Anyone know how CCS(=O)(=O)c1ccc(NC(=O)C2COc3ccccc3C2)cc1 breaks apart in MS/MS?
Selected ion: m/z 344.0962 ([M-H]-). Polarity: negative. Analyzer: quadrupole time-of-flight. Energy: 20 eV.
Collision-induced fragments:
{119.0510, 5} "C8H7O-"; {147.0451, 100} "C9H7O2-"; {184.0438, 15} "C8H10NO2S-"; {344.0973, 47} "C18H18NO4S-"
Ion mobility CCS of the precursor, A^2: 186.6
